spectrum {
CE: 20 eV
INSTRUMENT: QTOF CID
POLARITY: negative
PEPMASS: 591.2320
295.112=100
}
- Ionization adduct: [2M-H]-
- Elemental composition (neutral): C14H20N2O3S
- Peak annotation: 295.112 C14H19N2O3S-
